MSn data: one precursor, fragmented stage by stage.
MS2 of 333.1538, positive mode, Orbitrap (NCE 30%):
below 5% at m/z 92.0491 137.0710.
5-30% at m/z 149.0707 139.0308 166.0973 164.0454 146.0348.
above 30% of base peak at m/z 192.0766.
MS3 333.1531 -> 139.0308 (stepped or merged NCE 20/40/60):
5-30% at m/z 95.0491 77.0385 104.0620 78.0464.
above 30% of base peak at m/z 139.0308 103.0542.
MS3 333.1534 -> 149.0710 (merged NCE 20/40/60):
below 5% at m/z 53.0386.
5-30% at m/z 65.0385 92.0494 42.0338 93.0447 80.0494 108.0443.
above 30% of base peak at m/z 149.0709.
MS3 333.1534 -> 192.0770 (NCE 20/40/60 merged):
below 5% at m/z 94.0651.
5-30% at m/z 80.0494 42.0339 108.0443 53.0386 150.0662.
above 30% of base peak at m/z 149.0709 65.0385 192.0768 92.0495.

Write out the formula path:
C14H20F3N4O2+ -(C6H11F3N2O)-> C8H9N2O+
C14H20F3N4O2+ -(C5H10F3N)-> C9H10N3O2+
Question: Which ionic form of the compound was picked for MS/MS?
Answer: [M+H]+
Question: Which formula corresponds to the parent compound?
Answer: C14H19F3N4O2
Question: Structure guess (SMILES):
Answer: c12c(ncn(C)c1=O)CN(C(=O)NC(C(C)C)C(F)(F)F)CC2
